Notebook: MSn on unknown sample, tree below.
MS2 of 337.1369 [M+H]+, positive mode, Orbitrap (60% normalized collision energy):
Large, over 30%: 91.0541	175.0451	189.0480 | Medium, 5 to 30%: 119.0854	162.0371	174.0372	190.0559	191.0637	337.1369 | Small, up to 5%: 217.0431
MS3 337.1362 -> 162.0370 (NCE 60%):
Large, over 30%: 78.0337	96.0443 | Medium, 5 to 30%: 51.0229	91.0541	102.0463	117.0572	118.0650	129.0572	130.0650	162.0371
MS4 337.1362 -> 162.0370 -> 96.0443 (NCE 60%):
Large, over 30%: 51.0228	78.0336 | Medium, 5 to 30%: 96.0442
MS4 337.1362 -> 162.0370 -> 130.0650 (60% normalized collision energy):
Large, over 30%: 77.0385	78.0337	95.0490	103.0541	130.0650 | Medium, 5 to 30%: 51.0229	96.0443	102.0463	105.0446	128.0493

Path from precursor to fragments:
C20H21N2OS+ -(C11H13NO)-> C9H8NS+ -(S)-> C9H8N+
{"formula": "C20H20N2OS", "smiles": "C(C)C(C(=O)NCc1ccnc(-c2cccs2)c1)c1ccccc1"}
